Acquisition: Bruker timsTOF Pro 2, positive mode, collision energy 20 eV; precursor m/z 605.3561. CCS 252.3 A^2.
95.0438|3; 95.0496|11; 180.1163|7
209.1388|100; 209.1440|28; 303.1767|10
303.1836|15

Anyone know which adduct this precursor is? [2M+H]+. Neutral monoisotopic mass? 302.1743. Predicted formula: C16H22N4O2. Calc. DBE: 8. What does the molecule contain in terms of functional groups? lactam, secondary amine, furan, pyrazole. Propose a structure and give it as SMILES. C1C(=O)N(C)C(c2cnn(C)c2)C1CNCc1ccc(C)o1.
